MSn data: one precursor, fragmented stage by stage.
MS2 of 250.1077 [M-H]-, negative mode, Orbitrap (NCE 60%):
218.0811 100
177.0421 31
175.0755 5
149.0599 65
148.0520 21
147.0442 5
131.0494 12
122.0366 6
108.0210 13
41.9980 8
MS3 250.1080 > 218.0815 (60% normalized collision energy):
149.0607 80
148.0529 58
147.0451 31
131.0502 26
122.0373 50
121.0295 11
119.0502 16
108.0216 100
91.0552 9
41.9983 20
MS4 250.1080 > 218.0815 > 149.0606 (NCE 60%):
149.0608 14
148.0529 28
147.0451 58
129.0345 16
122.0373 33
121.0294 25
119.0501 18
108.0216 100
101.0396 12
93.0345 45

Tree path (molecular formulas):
C13H16NO4- -(CH4O)-> C12H12NO3- -(C3H3NO)-> C9H9O2-
{"formula": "C13H17NO4", "class": "Benzenoids > Benzene and substituted derivatives > Benzoic acids and derivatives", "name": "Alibendol", "smiles": "C=CCc1cc(OC)c(O)c(C(=O)NCCO)c1"}
